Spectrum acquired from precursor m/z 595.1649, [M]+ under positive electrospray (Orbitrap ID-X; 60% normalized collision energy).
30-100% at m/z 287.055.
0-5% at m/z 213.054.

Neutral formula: C27H31O15+. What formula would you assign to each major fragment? 287.055 C15H11O6+. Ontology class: Phenylpropanoids and polyketides / Flavonoids. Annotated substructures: phenol, alcohol, glycoside, benzene ring. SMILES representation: CC1OC(OCC2OC(Oc3cc4c(O)cc(O)cc4[o+]c3-c3ccc(O)c(O)c3)C(O)C(O)C2O)C(O)C(O)C1O. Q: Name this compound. Cyanidin 3-O-rutinoside. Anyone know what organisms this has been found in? Prunus avium, Rubus idaeus, Ribes nigrum, Punica granatum, among others.
